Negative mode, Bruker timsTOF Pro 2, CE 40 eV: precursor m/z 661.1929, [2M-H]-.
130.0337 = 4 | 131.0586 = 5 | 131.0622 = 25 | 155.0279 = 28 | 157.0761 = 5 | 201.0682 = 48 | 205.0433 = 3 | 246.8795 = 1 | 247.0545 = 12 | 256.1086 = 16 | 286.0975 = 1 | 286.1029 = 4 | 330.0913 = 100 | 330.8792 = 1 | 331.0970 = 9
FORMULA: C16H17N3O3S
SMILES: c1(SCC(=O)NC2CC2)nc(O)cc(=O)n1-c1ccccc1C
